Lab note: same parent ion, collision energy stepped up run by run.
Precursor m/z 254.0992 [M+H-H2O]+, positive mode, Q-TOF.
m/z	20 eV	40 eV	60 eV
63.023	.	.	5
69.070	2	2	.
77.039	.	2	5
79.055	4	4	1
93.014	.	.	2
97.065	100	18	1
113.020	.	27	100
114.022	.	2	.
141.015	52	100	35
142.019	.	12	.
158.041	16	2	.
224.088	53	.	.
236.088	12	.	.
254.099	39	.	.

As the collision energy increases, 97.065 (C6H9O+) gives way to 113.020 (C6H3F2+) as the dominant ion.
Q: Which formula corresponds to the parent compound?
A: C13H15F2NO3
Q: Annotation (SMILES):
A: O=C(NCC1(O)CCOCC1)c1cc(F)ccc1F
